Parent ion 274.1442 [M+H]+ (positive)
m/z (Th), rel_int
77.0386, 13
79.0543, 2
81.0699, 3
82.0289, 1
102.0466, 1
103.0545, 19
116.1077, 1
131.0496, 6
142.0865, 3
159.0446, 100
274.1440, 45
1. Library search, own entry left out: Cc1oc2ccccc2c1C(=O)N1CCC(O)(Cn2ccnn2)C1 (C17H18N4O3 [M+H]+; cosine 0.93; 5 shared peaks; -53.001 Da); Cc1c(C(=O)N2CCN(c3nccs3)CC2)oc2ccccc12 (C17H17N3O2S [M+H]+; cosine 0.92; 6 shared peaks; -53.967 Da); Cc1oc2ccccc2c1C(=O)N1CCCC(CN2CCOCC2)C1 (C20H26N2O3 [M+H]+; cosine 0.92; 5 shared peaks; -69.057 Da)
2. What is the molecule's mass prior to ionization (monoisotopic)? 273.1365
3. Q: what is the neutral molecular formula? C16H19NO3
4. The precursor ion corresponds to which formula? C16H20NO3+
5. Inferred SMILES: Cc1oc2ccccc2c1C(=O)N1CC(C)C(CO)C1
6. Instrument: Bruker timsTOF Pro 2
7. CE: 20/40/60 eV combined
8. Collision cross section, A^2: 162.9
